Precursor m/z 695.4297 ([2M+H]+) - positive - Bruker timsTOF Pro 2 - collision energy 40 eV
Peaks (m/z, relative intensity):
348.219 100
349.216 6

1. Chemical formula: C21H25N5
2. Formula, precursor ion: C42H51N10+
3. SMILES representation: Cc1ccncc1CNc1ccc(Cc2nnc3n2CCCCC3)cc1
